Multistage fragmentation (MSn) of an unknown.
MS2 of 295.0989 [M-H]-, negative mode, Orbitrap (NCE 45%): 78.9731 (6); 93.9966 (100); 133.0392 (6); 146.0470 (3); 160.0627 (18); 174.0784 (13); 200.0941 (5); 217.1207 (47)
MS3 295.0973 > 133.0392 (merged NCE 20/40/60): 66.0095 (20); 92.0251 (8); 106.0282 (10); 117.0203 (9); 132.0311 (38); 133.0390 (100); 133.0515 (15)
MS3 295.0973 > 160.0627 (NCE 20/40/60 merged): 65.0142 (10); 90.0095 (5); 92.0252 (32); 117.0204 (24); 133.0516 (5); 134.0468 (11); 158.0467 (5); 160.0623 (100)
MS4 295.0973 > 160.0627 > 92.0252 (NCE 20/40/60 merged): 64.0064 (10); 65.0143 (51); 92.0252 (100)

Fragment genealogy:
C11H15N6O2S- -(C6H12NO2S)-> C5H3N5-
C11H15N6O2S- -(C4H9NO2S)-> C7H6N5-
Molecular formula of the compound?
C11H16N6O2S
Translate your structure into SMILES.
CC1CN(c2ncnc3nc[nH]c23)CCN1S(C)(=O)=O
Name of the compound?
6-[(3S)-4-methanesulfonyl-3-methylpiperazin-1-yl]-7H-purine
